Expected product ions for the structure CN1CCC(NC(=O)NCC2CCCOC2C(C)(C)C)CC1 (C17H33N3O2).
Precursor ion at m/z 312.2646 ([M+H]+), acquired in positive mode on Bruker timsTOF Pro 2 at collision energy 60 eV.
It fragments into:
70.067 (13), 81.071 (2), 83.074 (2), 95.086 (4), 96.082 (9), 98.097 (100), 113.072 (5), 141.103 (28)
CCS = 183.7
